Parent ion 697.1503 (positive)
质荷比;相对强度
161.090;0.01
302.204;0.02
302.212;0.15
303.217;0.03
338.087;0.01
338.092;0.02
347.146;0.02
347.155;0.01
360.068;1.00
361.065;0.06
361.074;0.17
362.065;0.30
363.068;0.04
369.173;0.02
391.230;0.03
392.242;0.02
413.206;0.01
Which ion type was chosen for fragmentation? [2M+Na]+. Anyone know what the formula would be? C16H14ClF2N3O. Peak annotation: 360.068 C16H14ClF2N3NaO+. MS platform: Bruker timsTOF Pro 2. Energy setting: 40 eV. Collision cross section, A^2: 264.9.
